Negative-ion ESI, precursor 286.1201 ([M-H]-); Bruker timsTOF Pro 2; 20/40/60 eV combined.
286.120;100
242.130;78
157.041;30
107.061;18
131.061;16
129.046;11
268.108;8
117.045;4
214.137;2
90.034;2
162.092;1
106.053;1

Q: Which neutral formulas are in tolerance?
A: C15H17N3O3 (+1.3 ppm), C12H24ClF2NS (-4.3 ppm), C9H18N7O2P (+4.9 ppm), C14H22ClNO3 (-5.0 ppm); 29 CHNOPSFCl formulas within 10 ppm
Q: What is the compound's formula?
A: C15H17N3O3
Q: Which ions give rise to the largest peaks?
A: 268.108 C15H14N3O2-; 242.130 C14H16N3O-; 157.041 C9H5N2O-; 131.061 C8H7N2-; 129.046 C8H5N2-
Q: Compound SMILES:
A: Cc1cccc2nc(C(=O)N3CCCCC3C(=O)O)cn12
